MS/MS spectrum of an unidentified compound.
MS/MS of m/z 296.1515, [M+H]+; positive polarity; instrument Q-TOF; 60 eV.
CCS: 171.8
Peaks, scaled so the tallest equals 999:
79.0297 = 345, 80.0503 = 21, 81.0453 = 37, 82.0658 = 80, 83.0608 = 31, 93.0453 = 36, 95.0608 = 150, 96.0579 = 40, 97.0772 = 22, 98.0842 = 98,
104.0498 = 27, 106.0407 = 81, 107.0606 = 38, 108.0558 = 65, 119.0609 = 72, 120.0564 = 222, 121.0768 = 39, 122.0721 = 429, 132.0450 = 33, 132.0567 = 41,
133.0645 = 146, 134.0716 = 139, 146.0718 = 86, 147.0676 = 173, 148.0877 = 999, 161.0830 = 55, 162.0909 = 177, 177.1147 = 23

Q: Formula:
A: C16H17N5O
Q: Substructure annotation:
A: tertiary amine, benzene ring, piperazine
Q: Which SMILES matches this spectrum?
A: c1ccc2oc(CN3CCN(c4cnccn4)CC3)nc2c1
